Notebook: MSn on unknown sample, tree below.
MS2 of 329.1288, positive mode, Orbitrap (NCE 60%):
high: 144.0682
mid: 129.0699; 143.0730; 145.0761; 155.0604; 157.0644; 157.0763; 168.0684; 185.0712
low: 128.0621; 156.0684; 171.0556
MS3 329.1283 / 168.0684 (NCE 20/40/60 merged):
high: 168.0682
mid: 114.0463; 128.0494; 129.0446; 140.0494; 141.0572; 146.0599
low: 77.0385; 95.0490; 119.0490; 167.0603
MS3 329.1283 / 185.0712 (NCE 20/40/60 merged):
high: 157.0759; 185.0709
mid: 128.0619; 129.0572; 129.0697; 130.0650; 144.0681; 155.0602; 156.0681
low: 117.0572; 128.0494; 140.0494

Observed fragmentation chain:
C21H17N2O2+, minus C10H9O2 gives C11H8N2+
C21H17N2O2+, minus C10H8O gives C11H9N2O+
Q: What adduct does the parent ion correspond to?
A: [M+H]+
Q: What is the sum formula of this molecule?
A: C21H16N2O2
Q: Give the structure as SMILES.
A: O=C(COc1cccc2ccccc12)Nc1cccc2cccnc12
